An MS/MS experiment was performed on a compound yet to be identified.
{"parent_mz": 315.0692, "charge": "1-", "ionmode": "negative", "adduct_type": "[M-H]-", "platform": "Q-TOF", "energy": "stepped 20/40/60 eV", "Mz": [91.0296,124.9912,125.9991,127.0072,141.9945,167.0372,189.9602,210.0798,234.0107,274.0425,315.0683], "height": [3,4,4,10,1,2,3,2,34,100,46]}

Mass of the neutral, [M-H]- basis: 315.0692 + 1.0073 = 316.0765 Da
71 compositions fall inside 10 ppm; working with C12H17ClN4O2S (+1.3 ppm; RDBE 6).
Product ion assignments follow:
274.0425 C10H13ClN3O2S-, loss of C2H3N
234.0107 C7H9ClN3O2S-, loss of C5H7N
127.0072 C5H4ClN2-, loss of C7H12N2O2S
125.9991 C5H3ClN2-, loss of C7H13N2O2S
124.9912 C5H2ClN2-, loss of C7H14N2O2S
91.0296 C5H3N2-, loss of C7H13ClN2O2S
For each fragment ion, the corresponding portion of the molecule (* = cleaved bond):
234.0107 *NS(=O)(=O)c1cnc(NCC)c(Cl)c1
127.0072 *Nc1ncc(*)cc1Cl
125.9991 *Nc1ncc(*)cc1Cl
124.9912 *Nc1ncc(*)cc1Cl
The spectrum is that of 5-chloro-N-(1-cyanobutan-2-yl)-6-(ethylamino)pyridine-3-sulfonamide, C12H17ClN4O2S, SMILES CCNc1ncc(S(=O)(=O)NC(CC)CC#N)cc1Cl.
WARNING: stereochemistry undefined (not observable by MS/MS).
